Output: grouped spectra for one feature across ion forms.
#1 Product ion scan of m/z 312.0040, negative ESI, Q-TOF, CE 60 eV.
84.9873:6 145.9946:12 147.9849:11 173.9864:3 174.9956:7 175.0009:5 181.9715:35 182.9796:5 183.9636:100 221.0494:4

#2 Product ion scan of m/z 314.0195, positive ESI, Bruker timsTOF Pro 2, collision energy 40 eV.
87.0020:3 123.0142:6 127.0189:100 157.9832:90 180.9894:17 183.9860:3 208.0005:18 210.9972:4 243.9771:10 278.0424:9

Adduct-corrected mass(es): 313.0113 from 312.0040 as [M-H]-; 313.0122 from 314.0195 as [M+H]+.
{"formula": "C12H12ClN3OS2", "fragments": "from the [M+H]+ precursor, 278.0424 C12H12N3OS2+; 243.9771 C8H7ClN3S2+; 208.0005 C8H6N3S2+; 157.9832 C6H5ClNS+; 123.0142 C6H5NS+", "smiles": "n1csc(Sc2ccc(NC(=O)C(C)C)cc2Cl)n1"}
